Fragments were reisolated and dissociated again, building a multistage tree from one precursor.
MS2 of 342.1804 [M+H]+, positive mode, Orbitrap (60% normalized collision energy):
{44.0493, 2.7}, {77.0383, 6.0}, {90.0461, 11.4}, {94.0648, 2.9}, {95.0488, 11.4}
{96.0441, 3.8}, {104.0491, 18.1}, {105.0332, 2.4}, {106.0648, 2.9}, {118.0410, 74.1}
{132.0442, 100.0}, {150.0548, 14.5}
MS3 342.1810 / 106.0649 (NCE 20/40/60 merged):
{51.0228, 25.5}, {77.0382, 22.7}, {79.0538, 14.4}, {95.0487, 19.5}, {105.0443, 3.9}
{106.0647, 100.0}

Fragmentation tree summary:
C19H24N3O3+, minus C12H16N2O3 gives C7H8N+
formula	C19H23N3O3
class	Benzenoids > Benzene and substituted derivatives > N-phenylureas
smiles	CCCCN(Cc1ccc(C(=O)NO)cc1)C(=O)Nc1ccccc1
name	Nexturastat A
